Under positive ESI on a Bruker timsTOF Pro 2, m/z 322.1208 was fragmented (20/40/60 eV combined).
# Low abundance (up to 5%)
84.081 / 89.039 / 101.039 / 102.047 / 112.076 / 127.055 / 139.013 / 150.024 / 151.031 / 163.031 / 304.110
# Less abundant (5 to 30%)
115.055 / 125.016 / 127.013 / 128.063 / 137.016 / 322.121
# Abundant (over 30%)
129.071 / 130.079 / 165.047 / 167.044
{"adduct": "[M+H]+", "formula": "C17H20ClNO3", "smiles": "C1CCC1(C(=O)N1CCCC(C(=O)O)C1)c1ccccc1Cl"}
